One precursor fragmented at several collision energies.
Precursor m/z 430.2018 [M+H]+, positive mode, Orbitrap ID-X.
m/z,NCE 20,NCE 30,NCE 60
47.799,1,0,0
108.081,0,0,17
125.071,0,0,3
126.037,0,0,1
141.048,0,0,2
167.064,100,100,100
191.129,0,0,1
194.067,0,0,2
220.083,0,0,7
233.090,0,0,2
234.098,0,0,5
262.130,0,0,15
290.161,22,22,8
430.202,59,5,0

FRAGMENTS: 290.161 C14H20N5O2+; 262.130 C12H16N5O2+; 167.064 C8H11N2S+
FORMULA: C20H27N7O2S
SMILES: Cc1cc(C)nc(SCCn2c(N3CCC(C)CC3)nc3c2c(=O)[nH]c(=O)n3C)n1
NAME: 7-[2-(4,6-dimethylpyrimidin-2-yl)sulfanylethyl]-3-methyl-8-(4-methylpiperidin-1-yl)purine-2,6-dione
